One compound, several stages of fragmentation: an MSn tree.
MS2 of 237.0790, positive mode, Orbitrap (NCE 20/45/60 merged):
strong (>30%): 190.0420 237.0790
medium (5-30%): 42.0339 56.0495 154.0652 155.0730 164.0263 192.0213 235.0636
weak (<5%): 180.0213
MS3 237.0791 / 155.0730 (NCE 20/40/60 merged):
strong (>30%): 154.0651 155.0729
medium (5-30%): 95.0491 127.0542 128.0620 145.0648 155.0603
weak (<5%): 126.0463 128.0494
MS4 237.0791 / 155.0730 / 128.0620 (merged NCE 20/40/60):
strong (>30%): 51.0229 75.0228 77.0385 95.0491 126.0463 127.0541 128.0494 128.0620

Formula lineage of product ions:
C12H14ClN2O+, minus CH5ClNO gives C11H9N+, minus CHN gives C10H8+
1. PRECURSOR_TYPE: [M+H]+
2. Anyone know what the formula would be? C12H13ClN2O
3. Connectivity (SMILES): O=C1Nc2cc(Cl)ccc2C12CCNCC2
